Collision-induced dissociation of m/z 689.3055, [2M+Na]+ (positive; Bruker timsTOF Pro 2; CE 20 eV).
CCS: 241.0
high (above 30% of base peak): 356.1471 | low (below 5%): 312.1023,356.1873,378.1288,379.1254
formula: C18H23NO5
precursor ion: C36H46N2NaO10+
fragments: 356.1471 C18H23NNaO5+
